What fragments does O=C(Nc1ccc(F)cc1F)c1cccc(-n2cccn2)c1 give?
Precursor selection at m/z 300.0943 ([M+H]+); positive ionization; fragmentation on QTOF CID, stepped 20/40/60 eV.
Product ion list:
strong (>30%): 143.0609 [C9H7N2+] 171.0557 [C10H7N2O+] 300.0959 [C16H12F2N3O+]
medium (5-30%): 89.0393 101.0204 116.0502 117.0486 128.0312 [C6H4F2N+] 142.0530 [C9H6N2+] 145.0765 [C9H9N2+]
weak (<5%): 91.0549 118.0624 156.0261 [C7H4F2NO+]
